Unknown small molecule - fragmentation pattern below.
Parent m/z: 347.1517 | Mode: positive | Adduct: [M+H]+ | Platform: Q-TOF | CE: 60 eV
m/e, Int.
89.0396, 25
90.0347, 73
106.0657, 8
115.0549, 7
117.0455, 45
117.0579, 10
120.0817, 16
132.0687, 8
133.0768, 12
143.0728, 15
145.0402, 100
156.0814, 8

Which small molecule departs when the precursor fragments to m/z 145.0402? C12H14N2O. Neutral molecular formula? C20H18N4O2. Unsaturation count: 14. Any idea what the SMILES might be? O=C(Nc1cccc2c1CN(C1CC1)C2)c1n[nH]c2ccccc2c1=O. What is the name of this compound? N-(2-cyclopropyl-2,3-dihydro-1H-isoindol-4-yl)-4-oxo-1,4-dihydrocinnoline-3-carboxamide.
